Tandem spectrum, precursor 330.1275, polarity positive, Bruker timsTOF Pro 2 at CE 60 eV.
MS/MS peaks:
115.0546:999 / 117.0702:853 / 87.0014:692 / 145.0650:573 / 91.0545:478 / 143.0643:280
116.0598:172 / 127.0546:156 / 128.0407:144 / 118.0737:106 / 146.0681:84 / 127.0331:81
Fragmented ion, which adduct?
[M+H]+
Predicted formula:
C17H19N3O2S
Compound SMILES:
CC(NC(=O)c1snnc1C(C)(C)C)c1cc2ccccc2o1
